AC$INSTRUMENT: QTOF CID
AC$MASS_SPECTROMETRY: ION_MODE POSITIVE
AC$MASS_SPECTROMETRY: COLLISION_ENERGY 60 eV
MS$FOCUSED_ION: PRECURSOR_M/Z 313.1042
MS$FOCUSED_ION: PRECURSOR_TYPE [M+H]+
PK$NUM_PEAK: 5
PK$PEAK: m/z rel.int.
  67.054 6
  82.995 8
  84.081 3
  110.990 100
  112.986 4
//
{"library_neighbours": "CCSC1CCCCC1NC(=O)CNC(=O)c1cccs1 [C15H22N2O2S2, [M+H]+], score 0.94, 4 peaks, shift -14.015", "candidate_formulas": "C14H20N2O2S2 (+1.0 ppm), C9H12F4N6O2 (+3.6 ppm), C8H18Cl2N8O (-3.6 ppm), C16H18F2O2S (-8.4 ppm); 58 CHNOPSFCl formulas within 10 ppm", "formula": "C14H20N2O2S2", "smiles": "CCSC1CCCC1NC(=O)CNC(=O)c1cccs1", "name": "N-[2-(ethylsulfanyl)cyclopentyl]-2-[(thiophen-2-yl)formamido]acetamide"}
